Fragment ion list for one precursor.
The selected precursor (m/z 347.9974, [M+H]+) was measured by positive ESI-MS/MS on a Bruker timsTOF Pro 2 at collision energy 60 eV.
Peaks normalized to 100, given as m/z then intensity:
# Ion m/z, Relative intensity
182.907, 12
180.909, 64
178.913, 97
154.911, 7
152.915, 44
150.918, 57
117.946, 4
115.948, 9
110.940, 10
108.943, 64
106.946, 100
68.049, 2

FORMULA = C12H11Cl2N3O3S
SMILES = n1c(C)noc1C1CC(O)CN1C(=O)c1cc(Cl)sc1Cl
